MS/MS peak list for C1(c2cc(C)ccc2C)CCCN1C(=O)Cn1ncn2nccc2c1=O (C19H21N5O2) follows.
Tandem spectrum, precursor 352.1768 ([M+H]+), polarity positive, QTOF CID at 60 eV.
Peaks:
149.0468 / 67 <C6H5N4O+>, 144.0943 / 12 <C11H12+>, 131.0862 / 7 <C10H11+>, 129.0707 / 21 <C10H9+>, 119.0864 / 8 <C9H11+>, 105.0707 / 7 <C8H9+>, 95.0245 / 100, 91.0548 / 5 <C7H7+>
CCS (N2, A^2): 181.4
